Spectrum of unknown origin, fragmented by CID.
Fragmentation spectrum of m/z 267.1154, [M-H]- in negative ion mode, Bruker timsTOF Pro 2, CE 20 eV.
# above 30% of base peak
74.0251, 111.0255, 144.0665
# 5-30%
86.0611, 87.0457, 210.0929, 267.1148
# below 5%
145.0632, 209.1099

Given [M-H]-, one obtains M = 267.1154 + 1.0073 = 268.1227 Da.
formula_candidates=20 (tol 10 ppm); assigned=C13H17FN2O3; error=+1.3 ppm; rdbe=6
Interpreting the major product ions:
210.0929 C11H13FNO2-, loss of C2H3NO
209.1099 C11H14FN2O-, loss of C2H2O2
144.0665 C6H10NO3-, loss of C7H6FN
111.0255 C6H4FO-, loss of C7H12N2O2
86.0611 C4H8NO-, loss of C9H8FNO2
74.0251 C2H4NO2-, loss of C11H12FNO
Likely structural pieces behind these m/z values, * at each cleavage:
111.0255 *Oc1cccc(F)c1
86.0611 *C(C)(C)C(N)=O
74.0251 *NC(=O)CO*
The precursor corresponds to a C13H17FN2O3 species with structure CC(C)(CNC(=O)COc1cccc(F)c1)C(N)=O.
